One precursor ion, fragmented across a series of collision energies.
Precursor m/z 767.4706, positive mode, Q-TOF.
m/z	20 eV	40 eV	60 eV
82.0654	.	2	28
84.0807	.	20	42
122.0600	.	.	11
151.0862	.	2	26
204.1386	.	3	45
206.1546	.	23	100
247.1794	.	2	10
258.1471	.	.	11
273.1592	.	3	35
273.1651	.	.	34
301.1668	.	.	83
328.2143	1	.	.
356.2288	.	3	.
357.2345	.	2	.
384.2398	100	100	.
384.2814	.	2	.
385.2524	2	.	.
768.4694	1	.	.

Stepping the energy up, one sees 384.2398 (C21H30N5O2+) lose its lead to 206.1546 (C13H20NO+).
ADDUCT: [2M+H]+
FRAGMENTS: 384.2398 C21H30N5O2+; 301.1668 C16H21N4O2+; 206.1546 C13H20NO+; 204.1386 C13H18NO+; 122.0600 C7H8NO+; 84.0807 C5H10N+; 82.0654 C5H8N+
FORMULA: C21H29N5O2
SMILES: COc1ccccc1CC1CCN(C(=O)c2cn(C3CCNCC3)nn2)CC1
